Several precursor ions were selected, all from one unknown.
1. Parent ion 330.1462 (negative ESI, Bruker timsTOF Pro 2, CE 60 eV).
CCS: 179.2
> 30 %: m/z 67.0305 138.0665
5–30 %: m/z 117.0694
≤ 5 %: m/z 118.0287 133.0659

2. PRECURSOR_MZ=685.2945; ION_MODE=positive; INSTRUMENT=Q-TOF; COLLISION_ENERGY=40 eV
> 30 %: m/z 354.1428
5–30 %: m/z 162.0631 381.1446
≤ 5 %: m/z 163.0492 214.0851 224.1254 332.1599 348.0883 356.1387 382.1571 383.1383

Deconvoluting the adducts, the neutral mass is 331.1535 from 330.1462 as [M-H]-, 331.1526 from 685.2945 as [2M+Na]+.
{"formula": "C17H21N3O4", "fragments": "from the [2M+Na]+ precursor, 354.1428 C17H21N3NaO4+; 162.0631 C6H9N3NaO+", "smiles": "COc1cccc(C(C)(CC(=O)O)NC(=O)C(C)n2cccn2)c1"}
